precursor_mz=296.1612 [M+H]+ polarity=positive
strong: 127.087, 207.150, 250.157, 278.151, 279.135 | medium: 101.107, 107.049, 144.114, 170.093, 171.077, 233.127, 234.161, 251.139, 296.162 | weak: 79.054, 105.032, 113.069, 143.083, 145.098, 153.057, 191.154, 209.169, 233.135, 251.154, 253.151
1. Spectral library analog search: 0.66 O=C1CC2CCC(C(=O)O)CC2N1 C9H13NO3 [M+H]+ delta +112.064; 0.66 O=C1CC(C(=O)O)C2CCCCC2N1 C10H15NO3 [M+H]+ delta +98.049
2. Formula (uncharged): C14H21N3O4
3. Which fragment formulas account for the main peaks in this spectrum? 279.135 C14H19N2O4+; 278.151 C14H20N3O3+; 251.139 C13H19N2O3+; 250.157 C13H20N3O2+; 207.150 C12H19N2O+; 127.087 C6H11N2O+; 107.049 C7H7O+; 101.107 C5H13N2+
4. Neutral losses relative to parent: H3N (ammonia) to 279.135; H2O (water) to 278.151; CH3NO (formamide (or NH3 + CO)) to 251.139; CH2O2 (formic acid (or H2O + CO)) to 250.157
5. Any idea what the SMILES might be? NC(=O)N1CCCN(C(=O)C2(C(=O)O)CC=CCC2)CC1
6. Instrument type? Bruker timsTOF Pro 2
7. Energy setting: 20 eV
8. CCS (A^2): 160.3
